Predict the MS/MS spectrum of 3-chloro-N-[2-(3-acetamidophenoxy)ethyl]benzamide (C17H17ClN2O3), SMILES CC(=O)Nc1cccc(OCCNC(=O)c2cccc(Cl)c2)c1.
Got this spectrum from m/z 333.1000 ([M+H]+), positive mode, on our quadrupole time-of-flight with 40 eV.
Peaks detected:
strong [30-100%] at m/z 182.037 [C9H9ClNO+]	138.995 [C7H4ClO+].
medium [5-30%] at m/z 111.000 [C6H4Cl+]	110.060 [C6H8NO+].
CCS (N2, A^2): 169.0
